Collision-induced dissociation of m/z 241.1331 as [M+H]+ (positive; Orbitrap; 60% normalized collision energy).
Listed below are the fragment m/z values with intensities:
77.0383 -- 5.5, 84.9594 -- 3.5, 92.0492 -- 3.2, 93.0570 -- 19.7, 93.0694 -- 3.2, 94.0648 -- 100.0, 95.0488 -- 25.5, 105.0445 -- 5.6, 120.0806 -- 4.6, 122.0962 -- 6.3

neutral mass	240.1263
formula	C15H16N2O
rdbe	9
class	Benzenoids > Benzene and substituted derivatives > N-phenylureas
smiles	CCc1ccc(NC(=O)Nc2ccccc2)cc1
name	INH14
